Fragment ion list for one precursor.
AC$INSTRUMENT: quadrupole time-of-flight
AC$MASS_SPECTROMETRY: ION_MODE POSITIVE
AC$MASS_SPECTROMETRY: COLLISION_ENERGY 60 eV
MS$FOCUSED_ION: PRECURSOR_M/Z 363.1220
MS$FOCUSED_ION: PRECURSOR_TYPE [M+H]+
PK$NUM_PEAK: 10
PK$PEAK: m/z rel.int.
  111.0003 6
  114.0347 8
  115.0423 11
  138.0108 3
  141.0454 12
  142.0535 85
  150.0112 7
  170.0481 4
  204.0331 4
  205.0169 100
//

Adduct [M+H]+ -> M = 363.1220 - 1.0073 = 362.1147 Da
Accurate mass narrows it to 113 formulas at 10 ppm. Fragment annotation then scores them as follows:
C17H19ClN4O3 +0.4 ppm, 100%
C16H19N4O4P +0.9 ppm, 100%
C15H15FN6O4 +2.3 ppm, 100%
Coverage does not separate C17H19ClN4O3 from C16H19N4O4P; the formula is C17H19ClN4O3 (+0.4 ppm, RDBE 10).
Annotated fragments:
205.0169 C10H6ClN2O+, loss of C7H14N2O2
204.0331 C10H7ClN3+, loss of C7H13NO3
141.0454 C9H5N2+, loss of C8H15ClN2O3
111.0003 C6H4Cl+, loss of C11H16N4O3
Q: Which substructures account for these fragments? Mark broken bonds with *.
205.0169 *C(=O)c1ccn(-c2ccccc2Cl)n1
141.0454 *c1ccn(-c2ccccc2*)n1
111.0003 *c1ccccc1Cl
Annotated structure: 1-[1-(2-chlorophenyl)-1H-pyrazole-3-carbonyl]azetidin-3-yl N-(propan-2-yl)carbamate (C17H19ClN4O3), CC(C)NC(=O)OC1CN(C(=O)c2ccn(-c3ccccc3Cl)n2)C1
